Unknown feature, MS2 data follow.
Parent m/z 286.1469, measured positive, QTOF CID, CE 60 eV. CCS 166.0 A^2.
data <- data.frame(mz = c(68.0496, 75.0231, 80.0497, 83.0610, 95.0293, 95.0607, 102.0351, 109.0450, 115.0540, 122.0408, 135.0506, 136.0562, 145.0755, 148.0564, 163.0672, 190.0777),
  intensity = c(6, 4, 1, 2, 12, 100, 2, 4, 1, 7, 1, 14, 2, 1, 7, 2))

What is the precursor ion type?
[M+H]+
What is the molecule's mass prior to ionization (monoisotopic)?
285.1390
What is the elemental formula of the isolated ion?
C15H17FN5+
Give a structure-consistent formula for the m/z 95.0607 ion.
C5H7N2+
Molecular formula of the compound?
C15H16FN5
Proposed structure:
Cc1c(NCc2ccnn2C)cnn1-c1ccccc1F
